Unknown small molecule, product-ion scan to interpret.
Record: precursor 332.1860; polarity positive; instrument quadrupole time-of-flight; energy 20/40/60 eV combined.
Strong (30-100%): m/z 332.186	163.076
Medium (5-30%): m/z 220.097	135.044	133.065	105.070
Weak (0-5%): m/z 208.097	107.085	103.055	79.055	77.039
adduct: [M+H]+
formula: C19H25NO4
groups: amide; benzene ring
smiles: CC(C)(C(=O)NCC12CCCC1OCC2)c1ccc2c(c1)OCO2
